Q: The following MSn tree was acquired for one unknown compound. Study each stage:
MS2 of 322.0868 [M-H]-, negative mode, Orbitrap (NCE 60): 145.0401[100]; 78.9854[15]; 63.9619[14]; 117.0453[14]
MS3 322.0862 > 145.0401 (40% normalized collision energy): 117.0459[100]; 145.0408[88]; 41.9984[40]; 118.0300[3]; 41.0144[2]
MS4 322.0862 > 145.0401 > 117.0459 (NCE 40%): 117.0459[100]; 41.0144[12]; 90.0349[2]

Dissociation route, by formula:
C14H16N3O4S- -(C6H11NO3S)-> C8H5N2O- -(CO)-> C7H5N2-
Formula	C14H17N3O4S
Smiles	CS(=O)(=O)C1CCN(C(=O)Cn2c(=O)[nH]c3ccccc32)C1
